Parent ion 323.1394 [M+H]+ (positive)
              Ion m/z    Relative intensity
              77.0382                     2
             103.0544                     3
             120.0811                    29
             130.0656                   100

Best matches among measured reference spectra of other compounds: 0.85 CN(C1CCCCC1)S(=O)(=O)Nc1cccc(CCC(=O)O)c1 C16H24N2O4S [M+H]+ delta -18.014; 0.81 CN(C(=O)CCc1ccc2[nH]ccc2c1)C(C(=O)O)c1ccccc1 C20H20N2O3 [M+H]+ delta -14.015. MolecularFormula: C19H18N2O3. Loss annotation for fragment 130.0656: C10H11NO3. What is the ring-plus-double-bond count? 12. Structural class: Organic acids and derivatives / Carboxylic acids and derivatives. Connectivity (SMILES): O=C(Cc1c[nH]c2ccccc12)NC(Cc1ccccc1)C(=O)O. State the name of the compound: indole-3-acetyl-phenylalanine. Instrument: Bruker timsTOF Pro 2. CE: 40 eV. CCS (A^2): 171.3.
